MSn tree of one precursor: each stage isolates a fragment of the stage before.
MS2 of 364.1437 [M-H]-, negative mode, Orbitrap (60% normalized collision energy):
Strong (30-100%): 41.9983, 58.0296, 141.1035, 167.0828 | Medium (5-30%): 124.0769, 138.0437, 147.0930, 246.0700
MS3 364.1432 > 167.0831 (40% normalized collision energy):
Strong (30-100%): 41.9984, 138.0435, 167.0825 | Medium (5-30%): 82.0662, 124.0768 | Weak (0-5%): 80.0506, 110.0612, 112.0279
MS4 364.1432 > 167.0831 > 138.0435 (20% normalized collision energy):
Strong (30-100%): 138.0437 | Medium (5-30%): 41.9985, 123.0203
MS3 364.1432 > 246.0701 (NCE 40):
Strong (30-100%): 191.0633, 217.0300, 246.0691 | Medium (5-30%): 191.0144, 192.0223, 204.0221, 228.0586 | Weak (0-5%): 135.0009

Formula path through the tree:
C18H23ClN3O3- -(C10H12ClNO)-> C8H11N2O2- -(C2H5)-> C6H6N2O2-
C18H23ClN3O3- -(C4H10N2O2)-> C14H13ClNO-
{"formula": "C18H24ClN3O3", "smiles": "CNC(=O)C1(NC(=O)CC(NC(C)=O)c2ccc(Cl)cc2)CCCC1", "name": "1-[3-(4-chlorophenyl)-3-acetamidopropanamido]-N-methylcyclopentane-1-carboxamide"}
